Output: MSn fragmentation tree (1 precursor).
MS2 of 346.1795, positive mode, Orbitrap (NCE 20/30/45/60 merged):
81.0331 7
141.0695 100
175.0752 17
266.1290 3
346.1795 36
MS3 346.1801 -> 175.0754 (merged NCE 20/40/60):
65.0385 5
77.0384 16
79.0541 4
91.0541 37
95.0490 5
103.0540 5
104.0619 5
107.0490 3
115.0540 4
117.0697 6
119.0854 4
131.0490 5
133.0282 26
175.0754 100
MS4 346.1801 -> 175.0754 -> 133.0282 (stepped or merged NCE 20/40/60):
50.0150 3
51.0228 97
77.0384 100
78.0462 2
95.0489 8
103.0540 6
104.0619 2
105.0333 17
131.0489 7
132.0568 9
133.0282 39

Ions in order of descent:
C23H24NO2+ -(C12H13N)-> C11H11O2+ -(C3H6)-> C8H5O2+
ADDUCT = [M+H]+
FORMULA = C23H23NO2
SMILES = CN(Cc1cccc2ccccc12)C(=O)c1ccc2c(c1)CC(C)(C)O2
